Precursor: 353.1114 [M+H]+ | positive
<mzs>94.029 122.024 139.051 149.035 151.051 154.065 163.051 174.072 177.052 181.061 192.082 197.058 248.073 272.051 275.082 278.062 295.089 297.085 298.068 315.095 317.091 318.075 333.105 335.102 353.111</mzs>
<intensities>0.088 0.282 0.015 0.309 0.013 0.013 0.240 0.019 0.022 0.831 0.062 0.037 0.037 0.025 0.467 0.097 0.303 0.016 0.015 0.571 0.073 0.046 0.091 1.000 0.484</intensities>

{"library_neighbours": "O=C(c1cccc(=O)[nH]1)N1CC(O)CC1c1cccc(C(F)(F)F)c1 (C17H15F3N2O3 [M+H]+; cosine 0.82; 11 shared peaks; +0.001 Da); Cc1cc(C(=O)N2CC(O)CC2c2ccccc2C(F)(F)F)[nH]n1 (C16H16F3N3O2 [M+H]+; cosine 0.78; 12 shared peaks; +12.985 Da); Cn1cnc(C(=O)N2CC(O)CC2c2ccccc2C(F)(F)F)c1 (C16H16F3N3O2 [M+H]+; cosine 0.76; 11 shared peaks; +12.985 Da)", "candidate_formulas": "C12H21N2O8P (+1.6 ppm), C17H15F3N2O3 (+1.8 ppm), C8H22Cl2N6O5 (+3.6 ppm), C15H14F6N2O (+8.8 ppm); 106 CHNOPSFCl formulas within 10 ppm", "formula": "C17H15F3N2O3", "fragments": "335.102 C17H14F3N2O2+, 181.061 C8H9N2O3+, 122.024 C6H4NO2+", "smiles": "O=C(c1cccc(=O)[nH]1)N1CC(O)CC1c1ccccc1C(F)(F)F", "name": "6-{4-hydroxy-2-[2-(trifluoromethyl)phenyl]pyrrolidine-1-carbonyl}-1,2-dihydropyridin-2-one", "instrument": "Bruker timsTOF Pro 2", "collision_energy": "20 eV", "ccs": "169.3"}
